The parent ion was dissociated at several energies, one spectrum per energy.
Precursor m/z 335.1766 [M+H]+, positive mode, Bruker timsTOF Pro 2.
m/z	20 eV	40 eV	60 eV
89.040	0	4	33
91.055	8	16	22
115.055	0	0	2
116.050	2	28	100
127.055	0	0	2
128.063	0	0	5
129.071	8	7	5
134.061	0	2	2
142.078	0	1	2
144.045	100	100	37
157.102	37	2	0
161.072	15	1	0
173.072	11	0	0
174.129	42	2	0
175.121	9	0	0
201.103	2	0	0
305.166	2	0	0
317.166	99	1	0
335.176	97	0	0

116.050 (C8H6N+) becomes the base peak at high energy, while 144.045 (C9H6NO+) holds that role at low energy.
FORMULA	C21H22N2O2
SMILES	N#CCc1cccc(C(=O)N2CCCC2(CO)Cc2ccccc2)c1
